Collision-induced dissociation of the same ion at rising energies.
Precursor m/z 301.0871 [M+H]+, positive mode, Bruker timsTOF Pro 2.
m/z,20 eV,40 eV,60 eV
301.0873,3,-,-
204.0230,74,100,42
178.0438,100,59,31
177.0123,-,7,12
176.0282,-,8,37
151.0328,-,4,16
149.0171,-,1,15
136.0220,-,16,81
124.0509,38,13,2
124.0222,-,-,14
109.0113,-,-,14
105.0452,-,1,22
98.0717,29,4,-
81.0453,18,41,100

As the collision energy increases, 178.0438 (C8H8N3S+) gives way to 81.0453 (C4H5N2+) as the dominant ion.
What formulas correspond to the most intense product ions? 204.0230 C9H6N3OS+, 178.0438 C8H8N3S+, 176.0282 C8H6N3S+, 124.0509 C5H6N3O+, 98.0717 C4H8N3+, 81.0453 C4H5N2+. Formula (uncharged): C13H12N6OS. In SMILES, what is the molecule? O=C(NCc1ncc[nH]1)Nc1nc(-c2cccnc2)cs1.
